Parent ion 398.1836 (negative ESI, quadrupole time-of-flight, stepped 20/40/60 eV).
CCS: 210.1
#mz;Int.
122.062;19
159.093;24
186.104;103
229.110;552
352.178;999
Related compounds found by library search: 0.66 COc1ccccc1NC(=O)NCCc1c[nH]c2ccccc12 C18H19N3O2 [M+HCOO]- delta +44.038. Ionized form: [M+HCOO]-. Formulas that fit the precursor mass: C19H23N5O2 (+0.6 ppm), C11H24F5N5O2 (+1.1 ppm), C17H22F3N5 (+7.6 ppm), C11H24FN7O5 (+8.8 ppm); 33 CHNOPSFCl formulas within 10 ppm. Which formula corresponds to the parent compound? C19H23N5O2. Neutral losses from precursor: CH2O2 (formic acid from the adduct) to 352.178. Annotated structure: Cc1ccc(-n2cc(NC(=O)NC3CC(=O)N(C4CC4)C3)cn2)c(C)c1. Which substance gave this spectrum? 1-(1-cyclopropyl-5-oxopyrrolidin-3-yl)-3-[1-(2,4-dimethylphenyl)-1H-pyrazol-4-yl]urea.
